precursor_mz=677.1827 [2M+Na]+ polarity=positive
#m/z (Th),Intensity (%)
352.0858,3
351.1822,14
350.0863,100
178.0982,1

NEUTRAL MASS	327.0963
FORMULA	C15H21NO3S2
SMILES	CCSCc1ccc(C(=O)N2CCCS(=O)(=O)CC2)cc1
INSTRUMENT	Bruker timsTOF Pro 2
COLLISION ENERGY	stepped 20/40/60 eV
CCS	261.4
